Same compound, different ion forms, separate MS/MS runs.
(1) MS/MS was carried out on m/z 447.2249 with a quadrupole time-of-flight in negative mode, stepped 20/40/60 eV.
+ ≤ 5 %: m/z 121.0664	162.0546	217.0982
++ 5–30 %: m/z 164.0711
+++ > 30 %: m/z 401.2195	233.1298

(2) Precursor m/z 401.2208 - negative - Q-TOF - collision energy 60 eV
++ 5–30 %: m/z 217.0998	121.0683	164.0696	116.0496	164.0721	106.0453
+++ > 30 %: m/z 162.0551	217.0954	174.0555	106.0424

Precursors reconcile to 402.2267 from 447.2249 as [M+HCOO]-; 402.2281 from 401.2208 as [M-H]-.
Q: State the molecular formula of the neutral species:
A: C21H30N4O4
Q: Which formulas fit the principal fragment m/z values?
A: from the [M+HCOO]- precursor, 401.2195 C21H29N4O4-, 233.1298 C13H17N2O2-, 164.0711 C9H10NO2-, 121.0664 C8H9O-
Q: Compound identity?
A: 4-(3-methoxy-4-methylbenzoyl)-N-(5-oxo-1-propylpyrrolidin-3-yl)piperazine-1-carboxamide
Q: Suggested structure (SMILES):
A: CCCN1CC(NC(=O)N2CCN(C(=O)c3ccc(C)c(OC)c3)CC2)CC1=O
